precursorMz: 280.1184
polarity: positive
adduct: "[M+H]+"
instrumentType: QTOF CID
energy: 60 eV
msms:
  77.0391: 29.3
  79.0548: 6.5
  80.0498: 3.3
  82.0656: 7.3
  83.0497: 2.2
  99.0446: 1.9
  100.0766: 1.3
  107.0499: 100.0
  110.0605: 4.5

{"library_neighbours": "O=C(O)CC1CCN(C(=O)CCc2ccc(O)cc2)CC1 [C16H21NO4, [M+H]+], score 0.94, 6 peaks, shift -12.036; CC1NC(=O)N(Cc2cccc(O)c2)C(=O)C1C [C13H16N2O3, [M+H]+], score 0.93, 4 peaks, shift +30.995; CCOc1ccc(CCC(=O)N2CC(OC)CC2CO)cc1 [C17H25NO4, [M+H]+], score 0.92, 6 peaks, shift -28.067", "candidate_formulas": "C14H17NO5 (+1.6 ppm), C7H14F5N5O (-2.6 ppm), C8H18N5O4P (+5.3 ppm); 17 CHNOPSFCl formulas within 10 ppm", "formula": "C14H17NO5", "precursor_ion": "C14H18NO5+", "rdbe": "7", "groups": "carboxylic acid; amide; phenol; alcohol; benzene ring; piperidine", "smiles": "O=C(Cc1ccc(O)cc1)N1CCC(O)(C(=O)O)CC1"}
